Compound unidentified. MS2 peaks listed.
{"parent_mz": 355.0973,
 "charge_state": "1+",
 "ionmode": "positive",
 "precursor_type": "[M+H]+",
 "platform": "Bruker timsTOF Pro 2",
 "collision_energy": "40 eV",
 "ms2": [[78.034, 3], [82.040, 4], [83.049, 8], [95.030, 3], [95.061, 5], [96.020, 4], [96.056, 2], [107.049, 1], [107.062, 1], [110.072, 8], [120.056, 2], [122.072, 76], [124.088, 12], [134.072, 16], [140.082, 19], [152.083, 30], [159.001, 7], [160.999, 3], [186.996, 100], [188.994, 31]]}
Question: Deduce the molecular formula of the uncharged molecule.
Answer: C15H16ClFN4O3
Question: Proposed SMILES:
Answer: COc1cc(Cl)c(F)c(C(=O)NCC2CCOC2c2ncn[nH]2)c1
